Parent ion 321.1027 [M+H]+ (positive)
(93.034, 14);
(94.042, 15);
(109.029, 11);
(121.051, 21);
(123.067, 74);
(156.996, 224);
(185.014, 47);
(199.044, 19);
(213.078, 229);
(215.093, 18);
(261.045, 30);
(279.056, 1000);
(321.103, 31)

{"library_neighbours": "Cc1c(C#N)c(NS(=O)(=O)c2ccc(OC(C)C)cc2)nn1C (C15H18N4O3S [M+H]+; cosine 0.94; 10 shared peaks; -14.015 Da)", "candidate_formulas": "C14H16N4O3S (+3.5 ppm), C10H16N4O8 (-4.3 ppm), C7H16F3N6O3P (-6.0 ppm), C10H20Cl2F2N4O (-8.7 ppm); 71 CHNOPSFCl formulas within 10 ppm", "formula": "C14H16N4O3S", "smiles": "S(=O)(=O)(Nc1nn(C)cc1C#N)c1ccc(OC(C)C)cc1", "instrument": "Bruker timsTOF Pro 2", "collision_energy": "20 eV"}
